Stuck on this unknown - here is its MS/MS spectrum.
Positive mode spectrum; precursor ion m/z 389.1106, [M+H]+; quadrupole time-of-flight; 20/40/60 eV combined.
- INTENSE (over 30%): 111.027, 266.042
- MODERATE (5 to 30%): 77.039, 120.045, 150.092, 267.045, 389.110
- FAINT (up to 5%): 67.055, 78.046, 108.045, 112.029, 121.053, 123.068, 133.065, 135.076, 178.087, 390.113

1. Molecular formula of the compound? C18H20N4O2S2
2. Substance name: N-(2-methoxyphenyl)-2-({4-[2-(thiophen-2-yl)ethyl]-4H-1,2,4-triazol-3-yl}sulfanyl)propanamide
3. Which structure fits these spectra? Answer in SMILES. COc1ccccc1NC(=O)C(C)Sc1nncn1CCc1cccs1
